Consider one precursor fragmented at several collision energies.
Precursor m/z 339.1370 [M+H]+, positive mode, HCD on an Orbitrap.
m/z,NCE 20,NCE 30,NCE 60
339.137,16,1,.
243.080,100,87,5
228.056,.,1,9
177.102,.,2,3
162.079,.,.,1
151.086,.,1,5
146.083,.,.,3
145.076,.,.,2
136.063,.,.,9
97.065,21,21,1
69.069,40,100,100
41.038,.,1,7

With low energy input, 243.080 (C10H15N2O3S+) is the prominent product ion; with high energy input, 69.069 (C5H9+) is.
{"formula": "C16H22N2O4S", "smiles": "COc1ccc(N2CCCS2(=O)=O)cc1NC(=O)C1CCCC1"}
